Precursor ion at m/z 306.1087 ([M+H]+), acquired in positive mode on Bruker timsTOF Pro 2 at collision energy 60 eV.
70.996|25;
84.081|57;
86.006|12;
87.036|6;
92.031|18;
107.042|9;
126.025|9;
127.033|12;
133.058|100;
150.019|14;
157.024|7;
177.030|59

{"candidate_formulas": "C12H17F2N3O2S (+1.5 ppm), C13H16N5O2P (-9.0 ppm), C14H16ClN5O (-9.6 ppm), C10H11N9O3 (+9.6 ppm); 45 CHNOPSFCl formulas within 10 ppm", "formula": "C12H17F2N3O2S", "diagnostic_ions": "84.081 = tetrahydropyridinium (piperidine type)", "groups": "amide; alcohol; piperidine; thiazole", "smiles": "C1C(O)CCCN1C(=O)Cc1csc(NCC(F)F)n1"}
